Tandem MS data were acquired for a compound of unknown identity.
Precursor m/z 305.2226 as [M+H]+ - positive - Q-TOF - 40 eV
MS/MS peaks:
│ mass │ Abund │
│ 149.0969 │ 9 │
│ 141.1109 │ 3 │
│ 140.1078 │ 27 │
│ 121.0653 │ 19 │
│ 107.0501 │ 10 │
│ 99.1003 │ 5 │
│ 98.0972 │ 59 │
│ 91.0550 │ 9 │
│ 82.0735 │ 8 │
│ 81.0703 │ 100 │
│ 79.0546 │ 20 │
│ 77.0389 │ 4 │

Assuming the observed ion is [M+H]+, M is 305.2226 - 1.0073 = 304.2153 Da.
For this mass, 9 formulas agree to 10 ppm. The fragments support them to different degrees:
C18H28N2O2 +0.8 ppm, 94%
C11H28N8S -1.4 ppm, 66%
C15H29FN2O3 -3.0 ppm, 68%
C11H25FN8O +5.9 ppm, 75%
C14H24N8 +9.6 ppm, 71%
Best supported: C18H28N2O2, mass error +0.8 ppm, RDBE 6.
So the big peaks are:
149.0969 C10H13O+, loss of C8H16N2O
140.1078 C8H14NO+, loss of C10H15NO
121.0653 C8H9O+, loss of C10H20N2O
107.0501 C7H7O+, loss of C11H22N2O
98.0972 C6H12N+, loss of C12H17NO2
91.0550 C7H7+, loss of C11H22N2O2
81.0703 C6H9+, loss of C12H20N2O2
79.0546 C6H7+, loss of C12H22N2O2
77.0389 C6H5+, loss of C12H24N2O2; phenyl
Assigned: N-(4-{[1-(2-methylphenoxy)propan-2-yl]amino}cyclohexyl)acetamide / C18H28N2O2 / CC(=O)NC1CCC(NC(C)COc2ccccc2C)CC1
